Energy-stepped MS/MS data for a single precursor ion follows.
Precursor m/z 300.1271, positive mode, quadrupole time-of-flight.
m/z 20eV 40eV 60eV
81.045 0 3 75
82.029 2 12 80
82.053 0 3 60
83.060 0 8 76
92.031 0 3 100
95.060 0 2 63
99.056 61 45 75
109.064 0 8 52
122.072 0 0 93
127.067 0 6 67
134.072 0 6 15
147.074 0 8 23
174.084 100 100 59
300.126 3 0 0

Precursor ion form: [M+H]+
Base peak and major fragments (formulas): 174.084 C7H10F2N3+; 134.072 C7H8N3+; 99.056 C4H7N2O+; 95.060 C5H7N2+; 83.060 C4H7N2+; 82.053 C4H6N2+; 82.029 C4H4NO+; 81.045 C4H5N2+
Which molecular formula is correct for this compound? C12H15F2N5O2
Suggested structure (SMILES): Cc1cc(NC(=O)C(C)Nc2cnn(CC(F)F)c2)on1
